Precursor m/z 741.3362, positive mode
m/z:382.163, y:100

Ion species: [2M+Na]+. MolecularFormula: C20H25NO5. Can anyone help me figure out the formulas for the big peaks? 382.163 C20H25NNaO5+. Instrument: Bruker timsTOF Pro 2. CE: 40 eV. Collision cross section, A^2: 270.4.
